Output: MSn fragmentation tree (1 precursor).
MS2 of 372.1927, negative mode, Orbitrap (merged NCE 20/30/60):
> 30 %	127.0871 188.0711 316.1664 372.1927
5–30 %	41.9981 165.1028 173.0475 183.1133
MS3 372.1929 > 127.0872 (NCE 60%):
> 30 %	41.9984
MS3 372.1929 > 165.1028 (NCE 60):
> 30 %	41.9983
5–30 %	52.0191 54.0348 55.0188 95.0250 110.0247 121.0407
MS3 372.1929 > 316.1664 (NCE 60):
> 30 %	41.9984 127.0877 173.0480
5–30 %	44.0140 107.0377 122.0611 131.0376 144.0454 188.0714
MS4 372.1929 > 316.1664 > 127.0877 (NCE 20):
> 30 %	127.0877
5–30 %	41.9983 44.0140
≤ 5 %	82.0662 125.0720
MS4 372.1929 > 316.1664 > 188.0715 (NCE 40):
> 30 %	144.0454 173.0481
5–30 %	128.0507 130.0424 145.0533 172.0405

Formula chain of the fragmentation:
C20H26N3O4- -(C14H15NO3)-> C6H11N2O-
C20H26N3O4- -(C11H13NO3)-> C9H13N2O-
C20H26N3O4- -(C3H4O)-> C17H22N3O3- -(C11H11NO2)-> C6H11N2O-
C20H26N3O4- -(C3H4O)-> C17H22N3O3- -(C6H12N2O)-> C11H10NO2-
{"adduct": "[M-H]-", "formula": "C20H27N3O4", "smiles": "CCC(=O)N1CCCCC1C(=O)NC1CC(=O)N(c2cccc(OC)c2)C1"}
